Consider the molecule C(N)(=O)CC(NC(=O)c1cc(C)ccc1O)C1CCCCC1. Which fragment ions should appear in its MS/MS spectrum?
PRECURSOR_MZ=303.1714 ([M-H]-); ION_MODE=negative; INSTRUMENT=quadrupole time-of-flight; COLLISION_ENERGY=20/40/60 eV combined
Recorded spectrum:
{"mass_to_charge": [105.035, 107.050, 132.046, 150.056, 244.135, 303.171],
 "y": [13, 17, 36, 93, 11, 100],
 "ann": ["C7H5O-", "C7H7O-", "C8H6NO-", "C8H8NO2-", "C15H18NO2-", "C17H23N2O3-"]}
CCS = 178.8
